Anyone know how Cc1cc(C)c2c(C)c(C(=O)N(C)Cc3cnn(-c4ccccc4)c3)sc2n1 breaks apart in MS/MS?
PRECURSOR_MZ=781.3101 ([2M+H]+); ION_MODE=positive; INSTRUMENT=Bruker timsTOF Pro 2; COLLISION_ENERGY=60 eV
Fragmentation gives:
Tall [over 30%]: 391.1591
Medium [5 to 30%]: 157.0768; 204.0476
Short [up to 5%]: 233.0745; 235.0898
CCS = 271.2
